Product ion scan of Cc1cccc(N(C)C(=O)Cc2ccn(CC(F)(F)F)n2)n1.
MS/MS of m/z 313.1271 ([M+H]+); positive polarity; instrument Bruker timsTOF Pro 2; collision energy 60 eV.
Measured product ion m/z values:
ions <- data.frame(mz = c(83.0108, 92.0499, 93.0471, 94.0531, 108.0685, 110.0217, 123.0920, 163.0481),
  intensity = c(15, 53, 14, 25, 49, 28, 97, 100),
  assignment = c("C2H2F3+", "C6H6N+", NA, NA, "C6H8N2+", NA, "C7H11N2+", "C6H6F3N2+"))
